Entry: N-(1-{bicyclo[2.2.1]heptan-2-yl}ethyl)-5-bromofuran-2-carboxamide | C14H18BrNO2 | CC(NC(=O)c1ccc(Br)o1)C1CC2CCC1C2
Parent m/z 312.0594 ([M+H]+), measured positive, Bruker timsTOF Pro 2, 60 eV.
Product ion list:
77.039 3
79.055 20 C6H7+
81.071 41 C6H9+
116.934 31 C3H2Br+
118.950 4 C3H4Br+
144.929 7 C4H2BrO+
172.924 100 C5H2BrO2+
189.950 4 C5H5BrNO2+
CCS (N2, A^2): 166.9
